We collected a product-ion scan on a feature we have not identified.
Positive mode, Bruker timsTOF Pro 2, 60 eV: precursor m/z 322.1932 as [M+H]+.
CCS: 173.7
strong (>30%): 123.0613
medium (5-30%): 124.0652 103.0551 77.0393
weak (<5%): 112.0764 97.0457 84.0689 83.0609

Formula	C17H24FN3O2
Smiles	Cc1cc(CN2CCN(C3(C(N)=O)CCOC3)CC2)ccc1F
Name	3-{4-[(4-fluoro-3-methylphenyl)methyl]piperazin-1-yl}oxolane-3-carboxamide
